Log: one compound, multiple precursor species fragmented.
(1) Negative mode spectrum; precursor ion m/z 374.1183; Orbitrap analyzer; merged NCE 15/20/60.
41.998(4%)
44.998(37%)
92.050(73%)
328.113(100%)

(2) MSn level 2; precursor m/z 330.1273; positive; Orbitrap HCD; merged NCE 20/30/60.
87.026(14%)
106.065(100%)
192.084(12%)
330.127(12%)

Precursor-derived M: 329.1201 from 374.1183 as [M+HCOO]-, 329.1200 from 330.1273 as [M+H]+.
FORMULA: C17H19N3O2S
FRAGMENTS: from the [M+HCOO]- precursor, 328.113 C17H18N3O2S-; 92.050 C6H6N-; 41.998 CNO-
SMILES: O=C(NCCc1ccncc1)c1ccc(OC2CCSC2)nc1
